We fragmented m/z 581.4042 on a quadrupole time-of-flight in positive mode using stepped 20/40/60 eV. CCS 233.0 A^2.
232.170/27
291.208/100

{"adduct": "[2M+H]+", "neutral_mass": "290.1994", "formula": "C17H26N2O2", "smiles": "CC(=O)NC12CC3CC(C1)CC(C(=O)N1CCCC1)(C3)C2"}
